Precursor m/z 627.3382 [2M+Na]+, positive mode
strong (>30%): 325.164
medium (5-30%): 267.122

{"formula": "C16H22N4O2", "fragments": "325.164 C16H22N4NaO2+, 267.122 C13H16N4NaO+", "smiles": "CC(CO)N1CCCN(C(=O)c2cccc3[nH]cnc23)CC1", "instrument": "Bruker timsTOF Pro 2", "collision_energy": "60 eV", "ccs": "237.0"}
